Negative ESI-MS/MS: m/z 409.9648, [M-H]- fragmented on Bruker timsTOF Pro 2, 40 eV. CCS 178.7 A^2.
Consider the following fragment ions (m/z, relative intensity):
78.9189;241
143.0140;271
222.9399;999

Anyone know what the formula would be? C17H9BrF3NO3. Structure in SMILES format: O=C(Nc1ccccc1C(F)(F)F)c1cc(=O)c2ccc(Br)cc2o1.
